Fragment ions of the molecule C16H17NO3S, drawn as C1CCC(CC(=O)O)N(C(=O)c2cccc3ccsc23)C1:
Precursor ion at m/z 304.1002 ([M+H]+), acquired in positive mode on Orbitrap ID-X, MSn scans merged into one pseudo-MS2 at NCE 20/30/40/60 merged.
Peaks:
mz <- c(161.006, 89.038, 151.021, 133.011, 84.081, 244.079, 107.049, 63.023, 286.090, 304.101, 126.091, 95.049, 79.054, 123.026)
intensity <- c(100, 92, 51, 25, 15, 15, 12, 10, 6, 5, 3, 3, 2, 2)
label <- c("C9H5OS+", NA, NA, "C8H5S+", "C5H10N+", "C14H14NOS+", "C7H7O+", "C5H3+", "C16H16NO2S+", "C16H18NO3S+", "C7H12NO+", "C6H7O+", "C6H7+", NA)
